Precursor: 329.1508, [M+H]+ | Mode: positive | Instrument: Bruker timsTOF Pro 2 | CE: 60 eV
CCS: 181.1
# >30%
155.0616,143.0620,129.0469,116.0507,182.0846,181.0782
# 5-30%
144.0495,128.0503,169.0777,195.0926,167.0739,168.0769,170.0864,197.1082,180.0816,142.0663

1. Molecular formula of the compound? C18H20N2O4
2. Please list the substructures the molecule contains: ester, amide, benzene ring, pyridine
3. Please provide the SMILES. C(=O)(COCC1CC1)Nc1cc(C(=O)OCC)nc2ccccc12
4. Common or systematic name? ethyl 4-[2-(cyclopropylmethoxy)acetamido]quinoline-2-carboxylate
